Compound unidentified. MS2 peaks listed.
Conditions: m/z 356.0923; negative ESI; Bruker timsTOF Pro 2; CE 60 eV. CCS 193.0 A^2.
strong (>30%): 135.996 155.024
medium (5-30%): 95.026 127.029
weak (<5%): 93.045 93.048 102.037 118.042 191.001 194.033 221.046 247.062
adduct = [M-H]-
neutral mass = 357.0993
precursor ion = C17H15ClN5O2-
fragments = 155.024 C9H3N2O-, 135.996 C7H3ClN-, 127.029 C8H3N2-
formula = C17H16ClN5O2
rdbe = 12
groups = amide; nitrile; benzene ring; morpholine; pyrimidine; aryl chloride
smiles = C(NC(=O)c1cc(N2CCOCC2)ncn1)c1ccc(C#N)c(Cl)c1
